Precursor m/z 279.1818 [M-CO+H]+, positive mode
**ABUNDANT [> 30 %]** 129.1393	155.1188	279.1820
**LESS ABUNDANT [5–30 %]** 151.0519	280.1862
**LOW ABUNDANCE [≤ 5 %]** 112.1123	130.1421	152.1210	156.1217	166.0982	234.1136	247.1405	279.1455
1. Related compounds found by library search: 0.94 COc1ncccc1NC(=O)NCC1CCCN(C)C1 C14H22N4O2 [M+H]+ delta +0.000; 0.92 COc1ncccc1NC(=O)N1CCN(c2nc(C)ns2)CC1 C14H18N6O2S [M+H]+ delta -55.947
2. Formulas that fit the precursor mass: C15H22N4O3 (+0.8 ppm), C10H23ClN8O (+3.6 ppm), C10H22F4N4O2 (+5.1 ppm); 16 CHNOPSFCl formulas within 10 ppm
3. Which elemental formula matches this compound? C15H22N4O3
4. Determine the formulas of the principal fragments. 155.1188 C8H15N2O+; 151.0519 C7H7N2O2+; 112.1123 C7H14N+
5. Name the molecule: (3aR,7aR)-2-[3-(1H-imidazol-4-yl)propanoyl]-N-methyl-octahydropyrano[3,4-c]pyrrole-7a-carboxamide
6. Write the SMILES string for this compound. CNC(=O)C12CCOCC1CN(C(=O)CCc1c[nH]cn1)C2
7. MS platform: Bruker timsTOF Pro 2
8. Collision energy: 20 eV
9. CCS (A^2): 165.7
